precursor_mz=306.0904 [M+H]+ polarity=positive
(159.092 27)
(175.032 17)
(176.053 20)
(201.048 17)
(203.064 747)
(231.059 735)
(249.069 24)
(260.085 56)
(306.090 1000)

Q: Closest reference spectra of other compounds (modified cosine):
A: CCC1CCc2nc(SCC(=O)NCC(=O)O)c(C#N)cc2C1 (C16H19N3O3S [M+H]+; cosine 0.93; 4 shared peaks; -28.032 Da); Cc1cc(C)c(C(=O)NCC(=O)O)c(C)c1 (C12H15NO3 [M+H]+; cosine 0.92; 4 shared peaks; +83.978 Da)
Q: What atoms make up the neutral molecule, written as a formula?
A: C14H15N3O3S
Q: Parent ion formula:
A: C14H16N3O3S+
Q: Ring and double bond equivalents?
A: 9
Q: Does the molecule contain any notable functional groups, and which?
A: carboxylic acid, amide, pyridine, thiophene
Q: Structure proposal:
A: Nc1c(C(=O)NCC(=O)O)sc2nc3c(cc12)CCCC3
Q: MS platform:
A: Orbitrap ID-X
Q: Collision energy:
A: merged NCE 20/45/60
